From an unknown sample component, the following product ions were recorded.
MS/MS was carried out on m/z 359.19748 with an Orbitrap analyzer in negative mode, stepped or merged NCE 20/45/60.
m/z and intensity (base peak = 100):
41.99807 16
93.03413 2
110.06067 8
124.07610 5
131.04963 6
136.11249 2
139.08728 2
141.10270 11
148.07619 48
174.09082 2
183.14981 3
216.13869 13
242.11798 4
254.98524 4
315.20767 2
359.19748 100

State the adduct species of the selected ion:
[M-H]-
Peak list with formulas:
216.13869 C14H18NO-, 148.07619 C9H10NO-, 41.99807 CNO-
What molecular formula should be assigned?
C20H28N2O4
Unsaturation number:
8
Translate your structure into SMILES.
CC(C)N(C)C(=O)C1CCN(C(=O)CCc2ccc(C(=O)O)cc2)CC1
